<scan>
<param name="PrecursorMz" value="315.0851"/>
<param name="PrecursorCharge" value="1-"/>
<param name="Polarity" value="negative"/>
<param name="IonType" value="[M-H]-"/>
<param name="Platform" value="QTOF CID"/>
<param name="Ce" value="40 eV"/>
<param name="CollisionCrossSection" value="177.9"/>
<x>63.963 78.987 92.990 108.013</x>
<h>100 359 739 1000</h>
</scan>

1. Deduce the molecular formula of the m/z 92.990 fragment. CH3NO2S-
2. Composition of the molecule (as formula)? C13H20N2O3S2
3. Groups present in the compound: amide; sulfonamide; thiophene
4. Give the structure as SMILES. CNS(=O)(=O)CC(=O)NCc1cc2c(s1)CCCCC2
